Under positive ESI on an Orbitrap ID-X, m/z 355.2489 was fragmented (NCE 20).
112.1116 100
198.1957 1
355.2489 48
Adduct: [M+H]+
Candidate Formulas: C13H34N6O3S (+0.9 ppm), C21H30N4O (-1.0 ppm), C13H32ClFN8 (-1.8 ppm), C16H30F4N4 (+2.7 ppm), C18H31FN4O2 (-4.2 ppm); 11 CHNOPSFCl formulas within 5 ppm
Formula: C21H30N4O
Fragments: 112.1116 C7H14N+
Smiles: Cc1ccc2[nH]c(C(=O)N3CCN(CC4CCCCN4C)CC3)cc2c1
